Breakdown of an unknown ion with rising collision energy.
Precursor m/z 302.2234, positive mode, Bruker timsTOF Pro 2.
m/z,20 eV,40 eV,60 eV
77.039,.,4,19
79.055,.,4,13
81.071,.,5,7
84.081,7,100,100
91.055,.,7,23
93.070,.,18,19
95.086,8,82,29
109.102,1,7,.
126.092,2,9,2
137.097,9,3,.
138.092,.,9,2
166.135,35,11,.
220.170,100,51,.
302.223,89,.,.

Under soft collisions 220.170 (C14H22NO+) leads; under hard collisions 84.081 (C5H10N+) leads.
Ionized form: [M+H]+
Which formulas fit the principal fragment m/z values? 220.170 C14H22NO+, 166.135 C9H16N3+, 95.086 C7H11+, 93.070 C7H9+, 91.055 C7H7+, 84.081 C5H10N+, 79.055 C6H7+, 77.039 C6H5+
Chemical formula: C18H27N3O
Best-matching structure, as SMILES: Cc1cnn(CC2CCCN2C(=O)CC(C2CC2)C2CC2)c1
Name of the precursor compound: 3,3-dicyclopropyl-1-{2-[(4-methyl-1H-pyrazol-1-yl)methyl]pyrrolidin-1-yl}propan-1-one
